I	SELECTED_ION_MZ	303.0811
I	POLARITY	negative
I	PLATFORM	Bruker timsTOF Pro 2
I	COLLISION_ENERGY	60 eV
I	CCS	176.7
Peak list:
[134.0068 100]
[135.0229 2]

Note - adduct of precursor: [M-H]-
Identify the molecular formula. C15H16N2O3S
Annotate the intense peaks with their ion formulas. 134.0068 C7H4NS-
Structure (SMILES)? O=C(NCC(CC1CC1)C(=O)O)c1cnc2ccsc2c1
